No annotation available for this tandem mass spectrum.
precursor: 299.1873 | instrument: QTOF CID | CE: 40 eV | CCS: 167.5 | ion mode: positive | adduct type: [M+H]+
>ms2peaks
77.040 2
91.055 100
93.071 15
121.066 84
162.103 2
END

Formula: C17H22N4O
Smiles: COc1ccccc1CN1CCC(Nc2cccnn2)CC1
